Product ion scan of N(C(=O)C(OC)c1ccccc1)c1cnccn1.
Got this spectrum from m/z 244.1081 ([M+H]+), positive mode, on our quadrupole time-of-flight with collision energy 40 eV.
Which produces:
77.039|0.23,
81.045|0.90,
91.055|0.36,
93.071|0.06,
105.034|0.12,
116.050|0.11,
121.066|1.00,
128.050|0.10,
157.077|0.18,
182.072|0.12,
183.080|0.33,
184.087|0.70
CCS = 161.0
